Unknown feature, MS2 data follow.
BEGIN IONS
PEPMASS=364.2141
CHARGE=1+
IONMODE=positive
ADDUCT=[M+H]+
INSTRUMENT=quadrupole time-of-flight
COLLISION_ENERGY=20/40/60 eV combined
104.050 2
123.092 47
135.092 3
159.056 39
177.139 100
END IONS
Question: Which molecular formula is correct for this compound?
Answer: C21H25N5O
Question: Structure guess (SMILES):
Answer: Cn1nc(C(=O)N2CC(C)(C)C2c2nccn2CC2CC2)c2ccccc21
